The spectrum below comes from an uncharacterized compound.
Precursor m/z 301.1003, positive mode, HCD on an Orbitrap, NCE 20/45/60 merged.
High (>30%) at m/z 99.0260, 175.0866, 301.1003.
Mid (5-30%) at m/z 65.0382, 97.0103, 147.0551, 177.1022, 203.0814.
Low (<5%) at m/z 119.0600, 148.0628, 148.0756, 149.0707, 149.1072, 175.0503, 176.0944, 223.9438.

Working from [M+H]+: M = 301.1003 - 1.0073 = 300.0930 Da.
25 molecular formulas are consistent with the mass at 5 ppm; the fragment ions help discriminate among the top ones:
C16H16N2O2S -0.8 ppm, 99%
C7H18FN6O2PS -1.1 ppm, 97%
C9H13FN8OS +4.4 ppm, 93%
C13H17FN2O3S -4.6 ppm, 99%
Rather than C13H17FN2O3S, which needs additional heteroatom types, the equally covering C16H16N2O2S is selected (-0.8 ppm, RDBE 10).
Assigned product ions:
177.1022 C10H13N2O+, loss of C6H4OS
175.0866 C10H11N2O+, loss of C6H6OS
147.0551 C8H7N2O+, loss of C8H10OS
99.0260 C5H7S+, loss of C11H10N2O2
97.0103 C5H5S+, loss of C11H12N2O2
Fragment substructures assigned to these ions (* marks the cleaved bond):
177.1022 *Nc1ccc2c(c1)CC(=O)N2CC
175.0866 *Nc1ccc2c(c1)CC(=O)N2CC
147.0551 *Nc1ccc2c(c1)CC(=O)N2*
99.0260 *Cc1cccs1
Candidate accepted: CCN1C(=O)Cc2cc(NC(=O)Cc3cccs3)ccc21, C16H16N2O2S.
